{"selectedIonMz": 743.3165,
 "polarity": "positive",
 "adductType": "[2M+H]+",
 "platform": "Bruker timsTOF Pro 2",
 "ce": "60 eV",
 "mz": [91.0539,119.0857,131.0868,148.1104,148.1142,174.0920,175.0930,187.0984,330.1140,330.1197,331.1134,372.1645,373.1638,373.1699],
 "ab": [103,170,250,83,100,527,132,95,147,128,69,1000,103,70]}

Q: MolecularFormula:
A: C21H25NO3S
Q: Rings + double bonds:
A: 10
Q: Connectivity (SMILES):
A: CC1Cc2ccccc2CN1C(=O)Cc1ccc(S(=O)(=O)C(C)C)cc1
